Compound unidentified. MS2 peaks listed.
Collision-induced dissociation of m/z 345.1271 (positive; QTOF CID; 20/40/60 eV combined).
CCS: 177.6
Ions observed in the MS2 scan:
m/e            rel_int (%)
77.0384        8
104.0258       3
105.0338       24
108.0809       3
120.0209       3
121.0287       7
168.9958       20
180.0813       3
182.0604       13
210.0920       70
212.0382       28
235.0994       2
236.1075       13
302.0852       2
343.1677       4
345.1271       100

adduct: [M+H]+
formula: C18H20N2O3S
smiles: CN(C)S(=O)(=O)c1cccc(C(=O)N2CCCc3ccccc32)c1
